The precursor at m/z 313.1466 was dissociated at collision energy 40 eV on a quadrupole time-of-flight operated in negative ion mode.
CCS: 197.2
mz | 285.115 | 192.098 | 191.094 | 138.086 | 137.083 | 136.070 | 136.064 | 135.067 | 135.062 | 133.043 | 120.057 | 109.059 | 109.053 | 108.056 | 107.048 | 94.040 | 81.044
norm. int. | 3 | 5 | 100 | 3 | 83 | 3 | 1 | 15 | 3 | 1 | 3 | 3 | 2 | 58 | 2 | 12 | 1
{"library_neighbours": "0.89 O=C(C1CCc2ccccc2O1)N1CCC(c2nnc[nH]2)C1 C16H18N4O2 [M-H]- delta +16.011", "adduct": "[M-H]-", "candidate_formulas": "C13H24F2O6 (-0.7 ppm), C17H19FN4O (-1.3 ppm), C10H16F2N10 (+3.6 ppm); 34 CHNOPSFCl formulas within 10 ppm", "formula": "C17H19FN4O", "fragments": "191.094 C9H11N4O-, 137.083 C6H9N4-, 135.067 C6H7N4-, 108.056 C5H6N3-, 94.040 C4H4N3-", "groups": "amide; benzene ring; pyrrolidine; aryl fluoride", "smiles": "O=C(C1CCC1c1ccc(F)cc1)N1CCC(c2nnc[nH]2)C1", "name": "3-{1-[2-(4-fluorophenyl)cyclobutanecarbonyl]pyrrolidin-3-yl}-4H-1,2,4-triazole"}
